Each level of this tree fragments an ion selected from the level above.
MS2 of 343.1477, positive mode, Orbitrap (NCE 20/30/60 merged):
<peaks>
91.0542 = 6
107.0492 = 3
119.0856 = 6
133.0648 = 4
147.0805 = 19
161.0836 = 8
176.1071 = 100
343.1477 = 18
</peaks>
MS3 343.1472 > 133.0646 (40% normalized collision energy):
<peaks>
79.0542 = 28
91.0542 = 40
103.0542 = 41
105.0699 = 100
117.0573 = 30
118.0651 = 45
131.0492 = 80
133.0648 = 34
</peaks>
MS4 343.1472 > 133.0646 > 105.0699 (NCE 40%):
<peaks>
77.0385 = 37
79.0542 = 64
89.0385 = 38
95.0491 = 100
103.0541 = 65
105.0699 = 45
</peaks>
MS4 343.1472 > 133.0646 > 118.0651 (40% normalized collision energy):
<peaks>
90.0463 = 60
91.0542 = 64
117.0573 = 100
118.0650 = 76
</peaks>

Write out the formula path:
C19H23N2O2S+ -(C10H14N2OS)-> C9H9O+ -(CO)-> C8H9+
- What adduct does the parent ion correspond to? [M+H]+
- Molecular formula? C19H22N2O2S
- Assigned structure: CSc1cccc(NC(=O)CN2CCc3ccc(O)cc3CC2)c1
